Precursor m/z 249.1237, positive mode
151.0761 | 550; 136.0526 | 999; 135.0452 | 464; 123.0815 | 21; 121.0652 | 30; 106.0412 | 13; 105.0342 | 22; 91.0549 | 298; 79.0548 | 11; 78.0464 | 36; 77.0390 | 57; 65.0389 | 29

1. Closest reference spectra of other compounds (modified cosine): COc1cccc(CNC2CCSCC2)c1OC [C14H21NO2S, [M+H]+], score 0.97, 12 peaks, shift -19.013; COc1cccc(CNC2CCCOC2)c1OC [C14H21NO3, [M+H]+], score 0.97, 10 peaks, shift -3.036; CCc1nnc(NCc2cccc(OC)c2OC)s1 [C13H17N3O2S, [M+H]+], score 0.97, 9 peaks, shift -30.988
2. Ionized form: [M+H]+
3. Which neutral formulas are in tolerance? C13H16N2O3 (+1.3 ppm), C10H17FN2O4 (-3.3 ppm), C8H17ClN6O (+4.8 ppm); 11 CHNOPSFCl formulas within 10 ppm
4. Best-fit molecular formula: C13H16N2O3
5. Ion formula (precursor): C13H17N2O3+
6. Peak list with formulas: 151.0761 C9H11O2+; 136.0526 C8H8O2+; 135.0452 C8H7O2+; 91.0549 C7H7+; 77.0390 C6H5+
7. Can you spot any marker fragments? 91.0549 = benzyl/tropylium, 77.0390 = phenyl
8. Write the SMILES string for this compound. COc1c(CNc2cc(C)on2)cccc1OC
9. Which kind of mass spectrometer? Bruker timsTOF Pro 2
10. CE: stepped 20/40/60 eV
11. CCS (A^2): 152.4
